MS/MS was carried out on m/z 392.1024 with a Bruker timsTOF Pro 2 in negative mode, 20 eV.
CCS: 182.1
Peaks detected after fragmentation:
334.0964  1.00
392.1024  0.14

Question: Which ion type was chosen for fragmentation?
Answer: [M-H]-
Question: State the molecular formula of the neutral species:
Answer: C18H20ClN3O5
Question: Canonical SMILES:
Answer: Cc1c(C(=O)Nc2ccc(OCC(=O)O)c(Cl)c2)cnn1C1CCOCC1
